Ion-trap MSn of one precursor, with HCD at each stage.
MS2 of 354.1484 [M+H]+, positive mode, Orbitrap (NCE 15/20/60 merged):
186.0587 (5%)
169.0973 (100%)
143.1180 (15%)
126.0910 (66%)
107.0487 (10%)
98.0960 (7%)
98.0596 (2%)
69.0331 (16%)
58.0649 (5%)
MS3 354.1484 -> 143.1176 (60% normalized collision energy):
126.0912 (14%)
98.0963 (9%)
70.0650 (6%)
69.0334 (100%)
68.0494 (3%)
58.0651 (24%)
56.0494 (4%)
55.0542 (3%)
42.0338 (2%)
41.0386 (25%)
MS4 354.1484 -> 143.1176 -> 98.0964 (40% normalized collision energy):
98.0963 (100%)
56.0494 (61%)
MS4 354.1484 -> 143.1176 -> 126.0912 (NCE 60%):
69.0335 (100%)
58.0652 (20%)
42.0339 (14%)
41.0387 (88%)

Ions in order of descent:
C16H24N3O4S+ -(C9H9NO3S)-> C7H15N2O+ -(CH3NO)-> C6H12N+
C16H24N3O4S+ -(C9H9NO3S)-> C7H15N2O+ -(H3N)-> C7H12NO+
From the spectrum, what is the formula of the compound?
C16H23N3O4S
In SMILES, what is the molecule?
c1cc(CNC(=O)NC(C)CN2CCCC2=O)ccc1S(C)(=O)=O
